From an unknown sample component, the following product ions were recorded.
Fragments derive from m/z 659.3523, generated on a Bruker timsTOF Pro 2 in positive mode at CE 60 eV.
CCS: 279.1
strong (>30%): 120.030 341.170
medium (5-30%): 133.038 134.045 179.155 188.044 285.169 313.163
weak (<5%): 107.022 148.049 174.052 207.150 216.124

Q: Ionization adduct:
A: [2M+Na]+
Q: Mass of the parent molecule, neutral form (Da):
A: 318.1804
Q: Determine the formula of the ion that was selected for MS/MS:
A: C30H44N12NaO4+
Q: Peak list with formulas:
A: 341.170 C15H22N6NaO2+, 120.030 C4H2N5+, 107.022 C3H4N2NaO+
Q: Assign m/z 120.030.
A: C4H2N5+
Q: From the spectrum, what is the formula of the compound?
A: C15H22N6O2
Q: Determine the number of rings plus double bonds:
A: 8
Q: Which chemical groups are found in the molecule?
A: amide
Q: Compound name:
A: N-(2-cyclohexylethyl)-1-[(5-methyl-1,2,4-oxadiazol-3-yl)methyl]-1H-1,2,3-triazole-4-carboxamide
Q: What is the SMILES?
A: Cc1nc(Cn2cc(C(=O)NCCC3CCCCC3)nn2)no1
